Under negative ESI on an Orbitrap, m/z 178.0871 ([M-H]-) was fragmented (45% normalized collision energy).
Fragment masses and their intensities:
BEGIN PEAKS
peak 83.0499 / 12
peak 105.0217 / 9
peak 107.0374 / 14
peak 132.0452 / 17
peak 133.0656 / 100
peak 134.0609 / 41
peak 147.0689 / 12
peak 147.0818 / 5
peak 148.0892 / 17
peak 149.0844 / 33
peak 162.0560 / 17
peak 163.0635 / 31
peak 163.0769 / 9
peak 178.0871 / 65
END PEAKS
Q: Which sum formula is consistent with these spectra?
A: C10H13NO2
Q: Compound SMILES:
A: Cc1cc(O)c(C(C)C)cc1N=O
